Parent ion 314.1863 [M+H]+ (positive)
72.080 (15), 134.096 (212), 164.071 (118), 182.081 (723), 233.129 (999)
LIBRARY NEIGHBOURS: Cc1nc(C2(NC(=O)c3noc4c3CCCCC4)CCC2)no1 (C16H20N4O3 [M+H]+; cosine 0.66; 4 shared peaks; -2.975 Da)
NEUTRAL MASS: 313.1790
FORMULA: C18H23N3O2
SMILES: CCc1[nH]c(=O)c(C(=O)N2CCCC2c2cccn2C)cc1C
INSTRUMENT: Orbitrap ID-X
COLLISION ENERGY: NCE 15%
